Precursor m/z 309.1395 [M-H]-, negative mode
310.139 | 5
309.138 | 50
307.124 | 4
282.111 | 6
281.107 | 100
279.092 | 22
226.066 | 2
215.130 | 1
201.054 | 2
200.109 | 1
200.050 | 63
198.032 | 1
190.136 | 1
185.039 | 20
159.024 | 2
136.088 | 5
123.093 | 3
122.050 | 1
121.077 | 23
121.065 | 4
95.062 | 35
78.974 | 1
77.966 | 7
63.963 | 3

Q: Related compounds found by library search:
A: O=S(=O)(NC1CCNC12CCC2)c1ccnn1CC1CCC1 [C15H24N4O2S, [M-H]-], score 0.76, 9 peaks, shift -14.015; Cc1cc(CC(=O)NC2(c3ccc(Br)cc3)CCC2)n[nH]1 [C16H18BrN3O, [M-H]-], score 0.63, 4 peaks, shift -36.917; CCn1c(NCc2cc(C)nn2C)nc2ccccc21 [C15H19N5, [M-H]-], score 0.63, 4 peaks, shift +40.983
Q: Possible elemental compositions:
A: C14H22N4O2S (+1.4 ppm), C12H27N2O3PS (-3.9 ppm), C13H26O6S (+5.7 ppm); 28 CHNOPSFCl formulas within 10 ppm
Q: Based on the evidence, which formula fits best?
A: C14H22N4O2S
Q: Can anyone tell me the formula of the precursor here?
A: C14H21N4O2S-
Q: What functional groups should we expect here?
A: secondary amine, sulfonamide, pyrrolidine, pyrazole
Q: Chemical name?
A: N-{5-azaspiro[3.4]octan-8-yl}-3-cyclopropyl-1-methyl-1H-pyrazole-5-sulfonamide
Q: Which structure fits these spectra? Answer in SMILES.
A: Cn1nc(C2CC2)cc1S(=O)(=O)NC1CCNC12CCC2
Q: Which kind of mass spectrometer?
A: Bruker timsTOF Pro 2
Q: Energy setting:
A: 40 eV
Q: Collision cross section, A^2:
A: 175.0
